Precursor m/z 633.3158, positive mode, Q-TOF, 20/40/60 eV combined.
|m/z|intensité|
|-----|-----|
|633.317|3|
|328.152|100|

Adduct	[2M+Na]+
Formula	C17H23NO4
Fragments	328.152 C17H23NNaO4+
